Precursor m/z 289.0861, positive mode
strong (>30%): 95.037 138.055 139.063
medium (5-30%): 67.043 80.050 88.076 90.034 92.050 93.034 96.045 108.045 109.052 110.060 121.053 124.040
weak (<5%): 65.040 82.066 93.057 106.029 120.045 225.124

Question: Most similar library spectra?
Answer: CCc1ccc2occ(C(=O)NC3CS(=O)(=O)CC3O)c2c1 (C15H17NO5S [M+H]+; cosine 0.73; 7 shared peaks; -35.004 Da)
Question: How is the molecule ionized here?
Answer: [M+H]+
Question: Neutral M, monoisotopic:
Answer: 288.0780
Question: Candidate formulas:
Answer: C11H14ClFN4O2 (-0.4 ppm), C10H22FO2PS2 (+1.9 ppm), C11H16N2O5S (+2.9 ppm); 51 CHNOPSFCl formulas within 10 ppm
Question: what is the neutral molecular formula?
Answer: C11H16N2O5S
Question: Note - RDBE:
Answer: 5
Question: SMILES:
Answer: COc1cccc(NS(=O)(=O)N2CCOCC2)c1O
Question: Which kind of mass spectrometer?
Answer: Bruker timsTOF Pro 2
Question: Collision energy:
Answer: 20/40/60 eV combined
Question: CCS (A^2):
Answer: 158.0
